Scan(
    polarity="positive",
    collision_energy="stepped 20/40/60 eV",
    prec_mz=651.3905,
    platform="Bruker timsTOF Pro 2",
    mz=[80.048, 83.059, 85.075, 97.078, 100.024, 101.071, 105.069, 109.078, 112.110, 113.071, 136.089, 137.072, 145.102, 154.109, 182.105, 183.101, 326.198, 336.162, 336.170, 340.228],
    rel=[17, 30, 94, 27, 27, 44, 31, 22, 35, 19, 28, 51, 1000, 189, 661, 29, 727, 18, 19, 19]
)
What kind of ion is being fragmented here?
[2M+H]+
exact_mass_neutral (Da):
325.1903
What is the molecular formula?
C18H23N5O
Assign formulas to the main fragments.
326.198 C18H24N5O+; 182.105 C7H12N5O+; 154.109 C6H12N5+; 145.102 C11H13+; 85.075 C4H9N2+
Total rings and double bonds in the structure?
10
Structure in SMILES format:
n1(C2CCCc3ccc(C)cc32)cc(CN2CCNC(=O)C2)nn1
